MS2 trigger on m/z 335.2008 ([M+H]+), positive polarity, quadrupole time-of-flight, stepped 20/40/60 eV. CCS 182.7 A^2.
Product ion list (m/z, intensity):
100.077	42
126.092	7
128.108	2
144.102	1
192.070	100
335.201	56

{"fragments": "192.070 C7H14NO3S+, 126.092 C7H12NO+, 100.077 C5H10NO+", "diagnostic_ions": "100.077 = methylene-morpholinium", "formula": "C15H30N2O4S", "rdbe": "2", "smiles": "CC(C)(C)C1CN(S(=O)(=O)CCCN2CCOCC2)CCO1", "name": "2-tert-butyl-4-[3-(morpholin-4-yl)propanesulfonyl]morpholine"}
